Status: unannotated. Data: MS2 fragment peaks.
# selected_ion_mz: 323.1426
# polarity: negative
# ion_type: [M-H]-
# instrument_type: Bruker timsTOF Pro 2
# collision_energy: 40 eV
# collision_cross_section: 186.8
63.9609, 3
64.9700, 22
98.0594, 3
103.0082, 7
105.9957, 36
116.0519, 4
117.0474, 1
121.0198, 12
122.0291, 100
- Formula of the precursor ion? C16H23N2O3S-
- The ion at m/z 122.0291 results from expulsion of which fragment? C13H15NO
- Top-ranked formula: C16H24N2O3S
- Propose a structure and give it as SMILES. CC(C)NS(=O)(=O)Cc1ccccc1CNC(=O)C1CCC1
